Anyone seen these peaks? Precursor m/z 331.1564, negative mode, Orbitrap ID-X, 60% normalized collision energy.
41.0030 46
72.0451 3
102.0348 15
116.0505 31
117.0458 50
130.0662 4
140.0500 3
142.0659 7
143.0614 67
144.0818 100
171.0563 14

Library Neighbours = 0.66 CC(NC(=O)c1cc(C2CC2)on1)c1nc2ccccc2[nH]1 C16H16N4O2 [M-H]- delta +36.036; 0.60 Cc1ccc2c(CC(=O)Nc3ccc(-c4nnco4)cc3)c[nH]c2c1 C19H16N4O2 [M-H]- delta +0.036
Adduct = [M-H]-
Candidate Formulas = C20H20N4O (-0.1 ppm), C11H26ClFN4O4 (+3.1 ppm), C10H26FN4O5P (+3.6 ppm); 22 CHNOPSFCl formulas within 5 ppm
Formula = C20H20N4O
Fragments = 171.0563 C10H7N2O-, 144.0818 C10H10N-, 143.0614 C9H7N2-, 142.0659 C10H8N-, 117.0458 C7H5N2-, 116.0505 C8H6N-, 102.0348 C7H4N-, 41.0030 C2HO-
Name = N-[1-(3-cyanophenyl)ethyl]-3-(1H-indazol-3-yl)-N-methylpropanamide
Smiles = CC(c1cccc(C#N)c1)N(C)C(=O)CCc1[nH]nc2ccccc12
